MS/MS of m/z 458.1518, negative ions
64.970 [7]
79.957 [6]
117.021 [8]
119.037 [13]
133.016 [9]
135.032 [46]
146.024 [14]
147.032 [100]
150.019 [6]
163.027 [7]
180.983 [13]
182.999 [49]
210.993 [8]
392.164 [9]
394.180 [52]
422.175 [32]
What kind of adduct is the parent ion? [M+Cl]-
Empirical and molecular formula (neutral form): C20H29N3O5S
Annotated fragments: 422.175 C20H28N3O5S-; 394.180 C19H28N3O4S-; 392.164 C19H26N3O4S-
NEUTRAL_LOSSES: ClH (hydrogen chloride) to 422.175
Predicted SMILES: N1C(=O)COc2ccc(S(=O)(=O)N3CCC(C(=O)N(CCC)CCC)CC3)cc21
MS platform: Orbitrap ID-X
Energy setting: NCE 60
